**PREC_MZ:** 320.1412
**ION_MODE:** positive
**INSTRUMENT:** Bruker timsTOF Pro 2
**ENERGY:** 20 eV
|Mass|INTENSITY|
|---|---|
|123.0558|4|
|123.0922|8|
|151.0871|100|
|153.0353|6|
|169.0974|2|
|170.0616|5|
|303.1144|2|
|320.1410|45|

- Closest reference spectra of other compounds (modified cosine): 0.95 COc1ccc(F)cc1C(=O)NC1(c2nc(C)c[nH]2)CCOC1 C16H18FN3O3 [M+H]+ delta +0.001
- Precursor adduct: [M+H]+
- Composition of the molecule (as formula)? C16H18FN3O3
- 2D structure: COc1cc(C(=O)NC2(c3nc(C)c[nH]3)CCOC2)ccc1F
